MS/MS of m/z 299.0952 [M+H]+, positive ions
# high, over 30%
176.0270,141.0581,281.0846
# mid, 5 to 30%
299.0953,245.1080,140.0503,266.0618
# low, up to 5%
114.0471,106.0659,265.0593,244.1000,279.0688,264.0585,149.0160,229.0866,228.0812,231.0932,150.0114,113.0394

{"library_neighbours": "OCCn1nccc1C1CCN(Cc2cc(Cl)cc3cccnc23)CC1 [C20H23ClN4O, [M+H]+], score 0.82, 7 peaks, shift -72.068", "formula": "C17H15ClN2O", "precursor_ion": "C17H16ClN2O+", "fragments": "281.0846 C17H14ClN2+, 176.0270 C10H7ClN+, 141.0581 C10H7N+", "smiles": "OCc1cccc(NCc2cc(Cl)cc3cccnc23)c1", "instrument": "Bruker timsTOF Pro 2", "collision_energy": "stepped 20/40/60 eV", "ccs": "168.6"}
